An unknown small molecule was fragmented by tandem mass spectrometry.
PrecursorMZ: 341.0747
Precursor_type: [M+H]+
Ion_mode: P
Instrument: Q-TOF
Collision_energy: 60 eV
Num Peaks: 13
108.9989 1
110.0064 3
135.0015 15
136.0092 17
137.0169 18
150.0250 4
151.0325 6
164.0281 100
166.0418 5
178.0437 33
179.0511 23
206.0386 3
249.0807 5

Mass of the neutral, [M+H]+ basis: 341.0747 - 1.0073 = 340.0674 Da
Within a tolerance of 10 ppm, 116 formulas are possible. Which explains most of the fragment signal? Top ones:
C7H13ClF4N6O3 +0.1 ppm, 100%
C8H11F3N8O2S -1.0 ppm, 100%
C18H13FN2O2S -2.2 ppm, 100%
C11H10F2N8OS +2.3 ppm, 100%
C13H16N4O3S2 +3.1 ppm, 100%
Explained-intensity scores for C13H16N4O3S2 and C7H13ClF4N6O3 are indistinguishable; the molecular formula is C13H16N4O3S2 (+3.1 ppm, RDBE 8).
Consistent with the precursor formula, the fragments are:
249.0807 C11H13N4OS+, loss of C2H4O2S
178.0437 C8H8N3S+, loss of C5H9NO3S
166.0418 C7H8N3S+, loss of C6H9NO3S
164.0281 C7H6N3S+, loss of C6H11NO3S
137.0169 C6H5N2S+, loss of C7H12N2O3S
136.0092 C6H4N2S+, loss of C7H13N2O3S
135.0015 C6H3N2S+, loss of C7H14N2O3S
Identified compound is N-(1,1-dioxo-1lambda6-thiolan-3-yl)-2-[methyl({thieno[3,2-d]pyrimidin-4-yl})amino]acetamide; C13H16N4O3S2; CN(CC(=O)NC1CCS(=O)(=O)C1)c1ncnc2ccsc12
